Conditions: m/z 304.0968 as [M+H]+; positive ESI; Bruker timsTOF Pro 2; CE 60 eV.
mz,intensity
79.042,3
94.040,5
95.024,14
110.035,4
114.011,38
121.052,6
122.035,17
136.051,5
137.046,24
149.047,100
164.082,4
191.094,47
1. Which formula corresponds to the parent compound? C14H14ClN5O
2. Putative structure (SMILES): O=C(Nc1cncnc1N1CCCC1)c1cc(Cl)ccn1
